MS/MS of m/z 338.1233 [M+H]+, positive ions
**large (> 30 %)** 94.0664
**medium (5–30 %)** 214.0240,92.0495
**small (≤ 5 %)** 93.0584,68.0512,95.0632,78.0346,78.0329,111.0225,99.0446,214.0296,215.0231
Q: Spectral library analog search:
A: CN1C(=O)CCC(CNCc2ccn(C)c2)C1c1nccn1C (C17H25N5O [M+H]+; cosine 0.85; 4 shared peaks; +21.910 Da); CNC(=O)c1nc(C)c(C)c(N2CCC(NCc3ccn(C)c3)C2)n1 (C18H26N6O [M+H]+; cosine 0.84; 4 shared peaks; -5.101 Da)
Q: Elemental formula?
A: C15H14F3N5O
Q: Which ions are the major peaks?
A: 214.0240 C8H3F3N3O+; 92.0495 C6H6N+; 78.0329 C5H4N+; 68.0512 C4H6N+
Q: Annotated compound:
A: N-methyl-N-[(1-methyl-1H-pyrrol-2-yl)methyl]-7-(trifluoromethyl)pyrazolo[1,5-a]pyrimidine-2-carboxamide
Q: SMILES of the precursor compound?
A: CN(Cc1cccn1C)C(=O)c1cc2nccc(C(F)(F)F)n2n1
Q: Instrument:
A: Bruker timsTOF Pro 2
Q: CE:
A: 40 eV
Q: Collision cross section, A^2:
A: 172.2
